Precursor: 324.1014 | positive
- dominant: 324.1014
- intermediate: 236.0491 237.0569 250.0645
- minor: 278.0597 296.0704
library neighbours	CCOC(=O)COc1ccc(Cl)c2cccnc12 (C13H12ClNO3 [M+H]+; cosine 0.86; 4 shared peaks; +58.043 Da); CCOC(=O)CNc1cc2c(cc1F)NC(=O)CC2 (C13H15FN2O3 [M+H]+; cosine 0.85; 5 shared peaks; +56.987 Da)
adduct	[M+H]+
formula	C14H17N3O4S
smiles	CCOC(=O)CSc1c(C)cnc2c1c(=O)n(C)c(=O)n2C
instrument	Orbitrap ID-X
collision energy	NCE 20%
